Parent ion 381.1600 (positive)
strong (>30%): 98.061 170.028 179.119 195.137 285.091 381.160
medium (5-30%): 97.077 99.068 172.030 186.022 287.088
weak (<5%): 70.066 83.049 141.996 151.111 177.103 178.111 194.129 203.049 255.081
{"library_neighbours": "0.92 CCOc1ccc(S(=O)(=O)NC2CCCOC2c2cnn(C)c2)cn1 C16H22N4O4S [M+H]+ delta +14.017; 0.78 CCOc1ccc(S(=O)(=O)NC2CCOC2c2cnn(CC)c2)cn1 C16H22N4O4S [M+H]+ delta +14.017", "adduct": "[M+H]+", "candidate_formulas": "C17H24N4O4S (+2.4 ppm), C20H21ClN6 (+2.9 ppm), C11H25N8O3PS (+5.1 ppm), C19H22F2N2O4 (-5.4 ppm), C12H22F2N8O2S (-7.2 ppm); 105 CHNOPSFCl formulas within 10 ppm", "formula": "C17H24N4O4S", "fragments": "285.091 C12H17N2O4S+; 179.119 C10H15N2O+; 170.028 C7H8NO2S+", "smiles": "CCOc1ccc(S(=O)(=O)NC2CCCOC2c2cnn(CC)c2)cn1", "instrument": "Bruker timsTOF Pro 2", "collision_energy": "20 eV", "ccs": "191.6"}
